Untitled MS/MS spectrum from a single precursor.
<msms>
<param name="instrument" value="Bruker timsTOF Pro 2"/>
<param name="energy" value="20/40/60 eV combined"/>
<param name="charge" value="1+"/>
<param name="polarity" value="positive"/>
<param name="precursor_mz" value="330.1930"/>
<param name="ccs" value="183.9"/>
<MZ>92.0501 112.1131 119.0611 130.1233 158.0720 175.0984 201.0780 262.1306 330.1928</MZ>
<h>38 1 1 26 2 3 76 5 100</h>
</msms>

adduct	[M+H]+
formula	C17H23N5O2
name	2-ethyl-2-methyl-N-{1-[(pyridin-2-yl)methyl]-1H-pyrazol-4-yl}morpholine-4-carboxamide
smiles	CCC1(C)CN(C(=O)Nc2cnn(Cc3ccccn3)c2)CCO1
